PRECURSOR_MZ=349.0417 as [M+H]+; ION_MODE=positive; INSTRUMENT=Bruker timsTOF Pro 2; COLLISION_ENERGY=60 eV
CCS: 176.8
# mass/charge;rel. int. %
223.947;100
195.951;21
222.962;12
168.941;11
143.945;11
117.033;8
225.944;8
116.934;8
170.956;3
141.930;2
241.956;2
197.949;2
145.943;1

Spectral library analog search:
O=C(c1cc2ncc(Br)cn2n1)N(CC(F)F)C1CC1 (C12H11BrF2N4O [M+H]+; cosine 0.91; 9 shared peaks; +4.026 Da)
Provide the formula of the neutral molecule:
C13H13BrN6O
Give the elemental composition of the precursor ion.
C13H14BrN6O+
Structure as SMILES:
O=C(NCCCn1ccnc1)c1cc2ncc(Br)cn2n1
Name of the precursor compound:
6-bromo-N-[3-(1H-imidazol-1-yl)propyl]pyrazolo[1,5-a]pyrimidine-2-carboxamide
